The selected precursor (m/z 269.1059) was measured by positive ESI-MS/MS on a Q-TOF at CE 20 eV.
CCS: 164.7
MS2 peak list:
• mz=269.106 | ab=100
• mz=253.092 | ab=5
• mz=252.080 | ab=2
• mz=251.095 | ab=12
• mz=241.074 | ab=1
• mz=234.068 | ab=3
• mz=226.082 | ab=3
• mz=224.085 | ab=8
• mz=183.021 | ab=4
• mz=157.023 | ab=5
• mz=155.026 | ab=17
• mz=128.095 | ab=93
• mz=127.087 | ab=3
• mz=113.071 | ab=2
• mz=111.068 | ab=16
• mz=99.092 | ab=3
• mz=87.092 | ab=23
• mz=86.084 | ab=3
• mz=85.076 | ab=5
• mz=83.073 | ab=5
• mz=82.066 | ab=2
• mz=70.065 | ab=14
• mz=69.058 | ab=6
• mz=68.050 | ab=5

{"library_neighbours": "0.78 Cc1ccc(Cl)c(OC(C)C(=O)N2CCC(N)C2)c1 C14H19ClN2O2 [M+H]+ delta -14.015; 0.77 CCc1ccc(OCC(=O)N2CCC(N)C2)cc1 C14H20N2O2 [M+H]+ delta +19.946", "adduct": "[M+H]+", "formula": "C13H17ClN2O2", "diagnostic_ions": "70.065 = pyrrolinium (proline/pyrrolidine immonium)", "smiles": "c1(C)cc(Cl)ccc1OCC(=O)N1CCC(N)C1"}
